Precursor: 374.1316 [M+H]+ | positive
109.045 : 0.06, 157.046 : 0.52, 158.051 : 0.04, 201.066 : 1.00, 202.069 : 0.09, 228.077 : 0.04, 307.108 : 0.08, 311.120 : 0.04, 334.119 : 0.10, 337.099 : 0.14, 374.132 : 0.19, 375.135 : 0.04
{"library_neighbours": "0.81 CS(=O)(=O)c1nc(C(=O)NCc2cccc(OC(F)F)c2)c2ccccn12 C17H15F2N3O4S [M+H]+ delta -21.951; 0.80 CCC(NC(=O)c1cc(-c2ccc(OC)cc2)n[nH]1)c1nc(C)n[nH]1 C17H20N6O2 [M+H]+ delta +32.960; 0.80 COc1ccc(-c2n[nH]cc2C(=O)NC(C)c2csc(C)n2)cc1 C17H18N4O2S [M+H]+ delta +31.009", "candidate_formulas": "C19H17F2N3O3 (+1.4 ppm), C12H28N3O4PS2 (-4.2 ppm), C10H21ClFN7O5 (-9.0 ppm); 102 CHNOPSFCl formulas within 10 ppm", "formula": "C19H17F2N3O3", "fragments": "337.099 C19H14FN2O3+; 334.119 C19H16N3O3+; 307.108 C18H15N2O3+; 228.077 C12H10N3O2+; 201.066 C11H9N2O2+; 157.046 C8H7F2O+; 109.045 C7H6F+", "groups": "amide, benzene ring, pyrazole", "smiles": "Cc1ccc(-n2[nH]c(C(=O)NCc3ccccc3OC(F)F)cc2=O)cc1", "name": "N-{[2-(difluoromethoxy)phenyl]methyl}-1-(4-methylphenyl)-5-oxo-2,5-dihydro-1H-pyrazole-3-carboxamide", "instrument": "Bruker timsTOF Pro 2", "collision_energy": "20 eV", "ccs": "190.6"}
